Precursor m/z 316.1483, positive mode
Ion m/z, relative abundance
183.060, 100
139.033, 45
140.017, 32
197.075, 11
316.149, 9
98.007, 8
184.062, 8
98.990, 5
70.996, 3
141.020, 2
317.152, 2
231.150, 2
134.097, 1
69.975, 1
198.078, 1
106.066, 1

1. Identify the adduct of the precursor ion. [M+H]+
2. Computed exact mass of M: 315.1405
3. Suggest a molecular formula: C17H21N3OS
4. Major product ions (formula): 197.075 C9H13N2OS+, 183.060 C8H11N2OS+, 140.017 C6H6NOS+, 139.033 C6H7N2S+, 98.007 C4H4NS+
5. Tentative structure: c1(C(=O)N2CCN(C)CC2c2ccccc2)nc(C)sc1C
6. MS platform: Bruker timsTOF Pro 2
7. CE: stepped 20/40/60 eV
8. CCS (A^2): 177.5
